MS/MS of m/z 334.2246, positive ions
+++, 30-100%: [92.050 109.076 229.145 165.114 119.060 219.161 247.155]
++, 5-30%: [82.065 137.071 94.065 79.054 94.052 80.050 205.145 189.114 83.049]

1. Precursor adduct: [M+H]+
2. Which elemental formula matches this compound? C17H27N5O2
3. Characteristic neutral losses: C4H9NO (morpholine) to 247.155
4. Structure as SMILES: CCc1nnc(N2CC(C)C(C(=O)N3CCOCC3)C2)nc1CC
5. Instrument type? Bruker timsTOF Pro 2
6. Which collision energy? 60 eV
7. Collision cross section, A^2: 185.2
